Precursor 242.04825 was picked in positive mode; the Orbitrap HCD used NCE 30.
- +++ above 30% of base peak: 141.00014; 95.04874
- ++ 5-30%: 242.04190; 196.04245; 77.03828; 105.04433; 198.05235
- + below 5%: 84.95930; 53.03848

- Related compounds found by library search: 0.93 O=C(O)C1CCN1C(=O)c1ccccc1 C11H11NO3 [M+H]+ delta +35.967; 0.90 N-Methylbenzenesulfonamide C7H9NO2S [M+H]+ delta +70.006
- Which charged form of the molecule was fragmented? [M+H]+
- What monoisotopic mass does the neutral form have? 241.0409
- Possible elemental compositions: C10H11NO4S (+0.4 ppm), C8H13F2NOS2 (+1.3 ppm), C5H12ClN5O2S (+3.9 ppm), C7H12FNO5S (-4.3 ppm); 10 CHNOPSFCl formulas within 5 ppm
- Proposed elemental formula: C10H11NO4S
- Which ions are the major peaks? 196.04245 C9H10NO2S+; 141.00014 C6H5O2S+; 77.03828 C6H5+
- Assigned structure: O=C(O)C1CCN1S(=O)(=O)c1ccccc1
